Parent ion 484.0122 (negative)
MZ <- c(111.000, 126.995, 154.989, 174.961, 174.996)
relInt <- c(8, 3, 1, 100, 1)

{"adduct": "[M-H]-", "formula": "C20H20ClNO5S3", "precursor_ion": "C20H19ClNO5S3-", "smiles": "O=S(=O)(NCC(c1cccs1)S(=O)(=O)c1ccc(Cl)cc1)c1ccc(OCC)cc1", "instrument": "Orbitrap ID-X", "collision_energy": "NCE 60%"}
